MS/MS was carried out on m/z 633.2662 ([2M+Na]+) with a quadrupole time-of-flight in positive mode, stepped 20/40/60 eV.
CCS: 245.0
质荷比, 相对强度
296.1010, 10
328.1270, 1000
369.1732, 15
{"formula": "C15H19N3O4", "precursor_ion": "C30H38N6NaO8+", "fragments": "328.1270 C15H19N3NaO4+", "smiles": "COCCn1ccc2cc(NC(=O)CNC(=O)OC)ccc21"}
